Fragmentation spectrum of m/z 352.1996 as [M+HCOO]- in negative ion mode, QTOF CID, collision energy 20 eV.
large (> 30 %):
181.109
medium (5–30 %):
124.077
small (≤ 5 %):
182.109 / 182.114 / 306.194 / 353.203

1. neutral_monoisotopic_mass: 307.2008
2. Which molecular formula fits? C15H25N5O2
3. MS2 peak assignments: 306.194 C15H24N5O2-; 181.109 C8H13N4O-; 124.077 C7H10NO-
4. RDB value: 6
5. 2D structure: CC(CNC(=O)NC1CC(=O)N(C(C)C)C1)Cn1cccn1
